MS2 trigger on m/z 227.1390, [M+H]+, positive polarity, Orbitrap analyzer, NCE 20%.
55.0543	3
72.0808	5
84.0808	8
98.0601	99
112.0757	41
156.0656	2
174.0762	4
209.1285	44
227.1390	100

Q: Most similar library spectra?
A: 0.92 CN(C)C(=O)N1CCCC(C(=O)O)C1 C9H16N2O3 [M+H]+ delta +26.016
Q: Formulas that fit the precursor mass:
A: C11H18N2O3 (-0.1 ppm), C9H20F2N2S (+0.9 ppm), C6H19ClN6O (+3.7 ppm)
Q: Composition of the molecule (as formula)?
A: C11H18N2O3
Q: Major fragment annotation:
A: 209.1285 C11H17N2O2+; 112.0757 C6H10NO+; 98.0601 C5H8NO+; 84.0808 C5H10N+; 72.0808 C4H10N+
Q: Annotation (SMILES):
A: O=C(O)C1CCCN(C(=O)N2CCCC2)C1
